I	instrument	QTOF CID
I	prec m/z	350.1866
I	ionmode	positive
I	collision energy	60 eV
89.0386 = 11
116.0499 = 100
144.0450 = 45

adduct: [M+H]+
fragments: 144.0450 C9H6NO+, 116.0499 C8H6N+, 89.0386 C7H5+
formula: C21H23N3O2
name: N-{[1-(3-methoxyphenyl)pyrrolidin-3-yl]methyl}-1H-indole-6-carboxamide
smiles: COc1cccc(N2CCC(CNC(=O)c3ccc4cc[nH]c4c3)C2)c1
